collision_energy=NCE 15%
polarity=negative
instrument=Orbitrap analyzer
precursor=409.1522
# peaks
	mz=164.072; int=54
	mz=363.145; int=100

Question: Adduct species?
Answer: [M+HCOO]-
Question: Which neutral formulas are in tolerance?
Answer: C20H20N4O3 (+1.3 ppm), C20H28O2S2 (+2.5 ppm), C17H27ClF2N2S (-3.2 ppm), C10H21FN10O2S (-3.8 ppm), C11H26ClFN4O6 (+4.1 ppm); 42 CHNOPSFCl formulas within 5 ppm
Question: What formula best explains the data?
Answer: C20H20N4O3
Question: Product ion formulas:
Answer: 363.145 C20H19N4O3-, 164.072 C9H10NO2-
Question: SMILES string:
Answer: CCOC(=O)c1ccc(NC(=O)NCc2ccc(-n3cccn3)cc2)cc1
